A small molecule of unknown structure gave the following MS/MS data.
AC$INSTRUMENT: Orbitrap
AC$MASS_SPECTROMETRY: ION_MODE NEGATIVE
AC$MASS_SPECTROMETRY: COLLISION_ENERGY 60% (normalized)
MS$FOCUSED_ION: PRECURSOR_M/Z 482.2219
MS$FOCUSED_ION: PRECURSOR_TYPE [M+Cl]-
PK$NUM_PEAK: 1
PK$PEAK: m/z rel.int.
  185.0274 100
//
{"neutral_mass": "447.2522", "precursor_ion": "C27H33ClN3O3-", "formula": "C27H33N3O3", "rdbe": "13", "groups": "amide, urea, benzene ring, piperidine", "smiles": "CC1CCN(C(=O)C2CCN(C(=O)Nc3cccc(-c4ccc5c(c4)CCO5)c3)CC2)CC1"}
